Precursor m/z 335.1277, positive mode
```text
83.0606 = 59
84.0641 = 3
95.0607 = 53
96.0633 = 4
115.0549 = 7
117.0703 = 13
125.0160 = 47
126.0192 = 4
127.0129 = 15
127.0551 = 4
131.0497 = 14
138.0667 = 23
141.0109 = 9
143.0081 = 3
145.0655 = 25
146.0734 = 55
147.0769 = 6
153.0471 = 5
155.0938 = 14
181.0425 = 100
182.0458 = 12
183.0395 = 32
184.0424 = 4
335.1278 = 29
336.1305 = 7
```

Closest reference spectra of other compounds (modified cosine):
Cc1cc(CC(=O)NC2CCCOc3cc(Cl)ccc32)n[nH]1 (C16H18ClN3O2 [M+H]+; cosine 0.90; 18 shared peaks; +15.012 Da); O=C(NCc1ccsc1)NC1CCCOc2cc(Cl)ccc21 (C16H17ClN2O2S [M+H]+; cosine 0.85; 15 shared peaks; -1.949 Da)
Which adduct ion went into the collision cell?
[M+H]+
Possible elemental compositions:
C16H19ClN4O2 (+2.3 ppm), C8H23ClN6O4S (+4.3 ppm), C9H16ClFN10O (+6.9 ppm), C19H15FN4O (-7.7 ppm); 76 CHNOPSFCl formulas within 10 ppm
Neutral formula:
C16H19ClN4O2
Count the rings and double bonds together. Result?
9
Structure, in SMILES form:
Cn1cc(CNC(=O)NC2CCCOc3cc(Cl)ccc32)cn1
Which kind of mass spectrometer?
Bruker timsTOF Pro 2
CE:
20/40/60 eV combined
Collision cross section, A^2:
171.8
